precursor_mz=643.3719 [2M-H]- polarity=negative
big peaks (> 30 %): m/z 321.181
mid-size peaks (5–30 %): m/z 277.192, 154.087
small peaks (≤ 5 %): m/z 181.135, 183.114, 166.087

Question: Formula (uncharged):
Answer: C17H26N2O4
Question: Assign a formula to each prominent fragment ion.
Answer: 321.181 C17H25N2O4-; 277.192 C16H25N2O2-; 154.087 C8H12NO2-
Question: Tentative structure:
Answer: CC(NC(=O)C1CCCC1)C(=O)N1CCC2(CC1)CC2C(=O)O
Question: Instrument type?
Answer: Bruker timsTOF Pro 2
Question: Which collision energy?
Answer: stepped 20/40/60 eV
Question: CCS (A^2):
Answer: 260.7
